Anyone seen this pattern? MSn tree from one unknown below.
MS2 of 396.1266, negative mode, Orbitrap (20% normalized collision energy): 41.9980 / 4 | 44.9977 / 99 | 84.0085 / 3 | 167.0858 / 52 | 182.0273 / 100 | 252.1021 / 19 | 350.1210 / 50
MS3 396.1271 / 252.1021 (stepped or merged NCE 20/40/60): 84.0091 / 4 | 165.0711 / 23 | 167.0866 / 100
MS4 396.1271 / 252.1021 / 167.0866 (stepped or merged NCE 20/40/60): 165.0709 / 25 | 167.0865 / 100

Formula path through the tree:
C22H22NO4S-, minus C6H8O2S gives C16H14NO2-, minus C3H3NO2 gives C13H11-
adduct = [M+HCOO]-
formula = C21H21NO2S
smiles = Cc1ccsc1C(O)CNC(=O)C(c1ccccc1)c1ccccc1
